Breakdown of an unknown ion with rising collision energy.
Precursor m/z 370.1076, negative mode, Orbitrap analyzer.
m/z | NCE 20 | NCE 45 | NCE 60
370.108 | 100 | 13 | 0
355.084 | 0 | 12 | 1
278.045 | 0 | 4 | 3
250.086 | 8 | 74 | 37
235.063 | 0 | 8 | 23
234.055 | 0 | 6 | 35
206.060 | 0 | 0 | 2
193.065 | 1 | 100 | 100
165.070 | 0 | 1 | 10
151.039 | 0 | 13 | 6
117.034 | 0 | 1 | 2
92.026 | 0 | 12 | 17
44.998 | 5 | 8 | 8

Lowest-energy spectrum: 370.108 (C23H16NO4-) on top. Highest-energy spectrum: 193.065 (C14H9O-) on top.
Ion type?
[M-H]-
Fragment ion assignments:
355.084 C22H13NO4-, 250.086 C16H12NO2-, 235.063 C15H9NO2-, 234.055 C15H8NO2-, 193.065 C14H9O-, 92.026 C6H4O-
Best-fit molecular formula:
C23H17NO4
What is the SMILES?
N(C(=O)c1cccc(OC)c1)c1oc2ccccc2c(=O)c1-c1ccccc1
